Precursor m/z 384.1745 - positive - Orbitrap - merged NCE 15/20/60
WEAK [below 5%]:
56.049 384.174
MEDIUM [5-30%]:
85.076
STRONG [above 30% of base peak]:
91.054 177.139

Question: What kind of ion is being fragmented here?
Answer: [M+H]+
Question: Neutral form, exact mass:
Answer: 383.1667
Question: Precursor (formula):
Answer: C21H26N3O2S+
Question: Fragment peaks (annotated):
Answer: 177.139 C11H17N2+, 91.054 C7H7+, 85.076 C4H9N2+
Question: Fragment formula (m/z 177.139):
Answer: C11H17N2+
Question: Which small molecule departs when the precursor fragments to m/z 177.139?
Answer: C10H9NO2S
Question: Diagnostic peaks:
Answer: 91.054 = benzyl/tropylium
Question: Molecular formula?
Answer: C21H25N3O2S
Question: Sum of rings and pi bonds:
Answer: 11
Question: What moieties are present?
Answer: ester; tertiary amine; aniline nitrogen; benzene ring; piperazine
Question: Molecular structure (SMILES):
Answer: CCOC(=O)c1ccc(NC(=S)N2CCN(Cc3ccccc3)CC2)cc1
